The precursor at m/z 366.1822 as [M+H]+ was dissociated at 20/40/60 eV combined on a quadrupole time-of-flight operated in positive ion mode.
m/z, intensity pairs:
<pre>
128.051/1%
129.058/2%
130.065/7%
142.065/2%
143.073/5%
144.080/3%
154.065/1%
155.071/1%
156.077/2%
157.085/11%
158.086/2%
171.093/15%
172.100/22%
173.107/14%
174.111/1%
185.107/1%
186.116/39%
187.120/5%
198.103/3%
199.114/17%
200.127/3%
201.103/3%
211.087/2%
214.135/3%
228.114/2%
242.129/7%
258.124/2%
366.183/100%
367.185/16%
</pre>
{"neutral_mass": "365.1739", "precursor_ion": "C21H24N3O3+", "formula": "C21H23N3O3", "rdbe": "12", "groups": "amide, aniline nitrogen, benzene ring, pyridine, morpholine, furan", "smiles": "Cc1ccc(C2COCCN2C(=O)c2cc(N(C)C)nc3ccccc23)o1"}
